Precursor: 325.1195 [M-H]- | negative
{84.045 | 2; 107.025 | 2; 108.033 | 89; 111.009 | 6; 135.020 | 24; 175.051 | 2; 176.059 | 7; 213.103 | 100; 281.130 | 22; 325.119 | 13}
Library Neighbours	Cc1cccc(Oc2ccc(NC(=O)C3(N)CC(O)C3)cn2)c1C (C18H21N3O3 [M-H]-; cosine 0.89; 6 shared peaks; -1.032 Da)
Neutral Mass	326.1267
Candidate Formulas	C18H18N2O4 (+0.4 ppm), C10H20ClFN6O3 (-0.5 ppm), C21H20ClF (+9.3 ppm); 58 CHNOPSFCl formulas within 10 ppm
Formula	C18H18N2O4
Neutral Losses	CO2 (carbon dioxide) to 281.130
Groups	carboxylic acid, amide, benzene ring, pyridine
Smiles	Cc1ccc(Cn2cccc(NC(=O)C3CC3C(=O)O)c2=O)cc1
Name	2-({1-[(4-methylphenyl)methyl]-2-oxo-1,2-dihydropyridin-3-yl}carbamoyl)cyclopropane-1-carboxylic acid
Instrument	Bruker timsTOF Pro 2
Collision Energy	stepped 20/40/60 eV
Ccs	188.6
